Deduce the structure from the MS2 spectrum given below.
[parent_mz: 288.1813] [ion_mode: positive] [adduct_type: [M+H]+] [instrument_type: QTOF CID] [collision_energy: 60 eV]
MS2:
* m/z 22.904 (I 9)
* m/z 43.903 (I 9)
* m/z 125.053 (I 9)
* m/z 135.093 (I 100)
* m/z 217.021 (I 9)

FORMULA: C15H21N5O
GROUPS: amide; imidazole; pyrazole
SMILES: Cc1nc2c([nH]1)CCC(C(=O)NCCCn1cccn1)C2
NAME: 2-methyl-N-[3-(1H-pyrazol-1-yl)propyl]-4,5,6,7-tetrahydro-1H-1,3-benzodiazole-5-carboxamide
